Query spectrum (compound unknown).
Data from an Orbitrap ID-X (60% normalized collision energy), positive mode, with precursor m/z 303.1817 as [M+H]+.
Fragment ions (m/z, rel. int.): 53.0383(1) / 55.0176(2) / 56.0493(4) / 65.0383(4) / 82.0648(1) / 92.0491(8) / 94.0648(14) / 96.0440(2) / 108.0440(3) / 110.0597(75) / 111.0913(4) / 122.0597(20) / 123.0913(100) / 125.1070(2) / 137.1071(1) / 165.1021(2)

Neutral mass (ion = [M+H]+): 303.1817 - 1.0073 = 302.1744 Da.
5 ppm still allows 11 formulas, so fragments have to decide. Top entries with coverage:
C16H22N4O2 +0.5 ppm, 100%
C13H23FN4O3 -3.3 ppm, 100%
C11H23ClN8 +3.3 ppm, 58%
C14H27N2O3P -5.0 ppm, 100%
Rather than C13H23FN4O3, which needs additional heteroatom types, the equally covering C16H22N4O2 is selected (+0.5 ppm, RDBE 8).
Observed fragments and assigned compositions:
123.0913 C7H11N2+, loss of C9H12N2O2
122.0597 C7H8NO+, loss of C9H15N3O
111.0913 C6H11N2+, loss of C10H12N2O2
110.0597 C6H8NO+, loss of C10H15N3O
94.0648 C6H8N+, loss of C10H15N3O2
92.0491 C6H6N+, loss of C10H17N3O2
56.0493 C3H6N+, loss of C13H17N3O2
Substructures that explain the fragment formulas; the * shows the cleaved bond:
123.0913 *Cc1c(C)nn(C)c1C
122.0597 *Cc1cccnc1OC
111.0913 *c1c(C)nn(C)c1C
110.0597 *c1cccnc1OC
Hit: N-[(2-METHOXYPYRIDIN-3-YL)METHYL]-3-(1,3,5-TRIMETHYL-1H-PYRAZOL-4-YL)PROPANAMIDE, C16H22N4O2, COc1ncccc1CNC(=O)CCc1c(C)nn(C)c1C
